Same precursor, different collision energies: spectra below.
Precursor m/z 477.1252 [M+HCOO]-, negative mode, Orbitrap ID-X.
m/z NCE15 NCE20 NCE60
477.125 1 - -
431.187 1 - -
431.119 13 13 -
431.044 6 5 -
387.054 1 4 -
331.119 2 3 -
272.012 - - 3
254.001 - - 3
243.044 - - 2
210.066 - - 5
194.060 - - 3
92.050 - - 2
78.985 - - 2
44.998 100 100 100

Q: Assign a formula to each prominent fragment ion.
431.119 C22H24ClN2O3S-
Provide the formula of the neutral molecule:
C22H25ClN2O3S
Structure, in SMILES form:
CS(=O)(=O)N(Cc1ccccc1Cl)c1ccc(C(=O)NC2CC3CCC2C3)cc1
